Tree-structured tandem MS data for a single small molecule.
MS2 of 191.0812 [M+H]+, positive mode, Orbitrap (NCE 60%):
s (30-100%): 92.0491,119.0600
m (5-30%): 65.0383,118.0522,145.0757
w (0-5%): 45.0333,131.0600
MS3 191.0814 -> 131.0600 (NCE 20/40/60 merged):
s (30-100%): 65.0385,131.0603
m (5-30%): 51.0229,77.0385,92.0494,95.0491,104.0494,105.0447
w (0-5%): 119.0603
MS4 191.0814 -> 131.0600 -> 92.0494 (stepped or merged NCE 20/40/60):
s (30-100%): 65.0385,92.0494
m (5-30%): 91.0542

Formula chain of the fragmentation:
C10H11N2O2+ -(C2H4O2)-> C8H7N2+ -(C2HN)-> C6H6N+
1. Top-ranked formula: C10H10N2O2
2. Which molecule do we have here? 2-(1H-benzimidazol-1-yl)propanoic acid
3. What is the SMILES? C(=O)(O)C(C)n1cnc2ccccc21
